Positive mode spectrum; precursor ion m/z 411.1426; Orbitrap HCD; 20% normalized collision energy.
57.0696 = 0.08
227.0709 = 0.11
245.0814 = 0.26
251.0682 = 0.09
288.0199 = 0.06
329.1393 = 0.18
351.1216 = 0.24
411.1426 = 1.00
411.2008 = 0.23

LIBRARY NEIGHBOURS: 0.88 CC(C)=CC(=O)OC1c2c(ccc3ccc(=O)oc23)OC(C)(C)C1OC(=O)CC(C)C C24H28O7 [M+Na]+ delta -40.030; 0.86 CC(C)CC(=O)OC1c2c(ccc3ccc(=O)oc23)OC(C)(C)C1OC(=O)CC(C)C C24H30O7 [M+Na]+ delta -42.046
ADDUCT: [M+Na]+
NEUTRAL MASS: 388.1522
FORMULA: C21H24O7
FRAGMENTS: 329.1393 C19H21O5+, 251.0682 C14H12NaO3+, 245.0814 C14H13O4+, 227.0709 C14H11O3+, 57.0696 C4H9+
DIAGNOSTIC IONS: 57.0696 = butyl cation
RDBE: 10
NAME: Visnadine
SMILES: CCC(C)C(=O)OC1C(OC(C)=O)c2c(ccc3ccc(=O)oc23)OC1(C)C
MAIN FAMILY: Apiaceae
